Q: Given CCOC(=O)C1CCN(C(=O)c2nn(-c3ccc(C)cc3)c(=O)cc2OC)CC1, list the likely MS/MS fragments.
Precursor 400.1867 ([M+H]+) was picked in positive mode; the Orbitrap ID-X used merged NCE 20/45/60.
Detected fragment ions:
strong (>30%): 91.0538 [C7H7+] 119.0599 400.1865 [C21H26N3O5+]
medium (5-30%): 67.0538 [C5H7+] 84.0803 [C5H10N+] 109.0643 [C7H9O+] 128.0701 [C6H10NO2+] 243.0764 [C13H11N2O3+] 261.0870 [C13H13N2O4+]
weak (<5%): 56.0491 [C3H6N+] 65.0382 [C5H5+] 69.0694 [C5H9+] 110.0596 [C6H8NO+] 156.1015 [C8H14NO2+] 354.1446 [C19H20N3O4+]
